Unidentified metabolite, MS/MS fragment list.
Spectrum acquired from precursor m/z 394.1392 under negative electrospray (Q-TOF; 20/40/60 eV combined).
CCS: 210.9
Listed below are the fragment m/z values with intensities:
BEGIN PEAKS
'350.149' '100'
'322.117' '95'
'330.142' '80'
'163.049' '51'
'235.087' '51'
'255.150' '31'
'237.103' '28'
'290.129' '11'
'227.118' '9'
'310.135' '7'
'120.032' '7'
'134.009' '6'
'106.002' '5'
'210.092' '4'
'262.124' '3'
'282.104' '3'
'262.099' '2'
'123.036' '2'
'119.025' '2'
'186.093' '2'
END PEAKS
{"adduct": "[M+HCOO]-", "formula": "C20H19N3O3", "groups": "carboxylic acid, amide, benzene ring, pyrazole", "smiles": "c1c(C(=O)Nc2ccc(CCC(=O)O)cc2)cnn1Cc1ccccc1"}
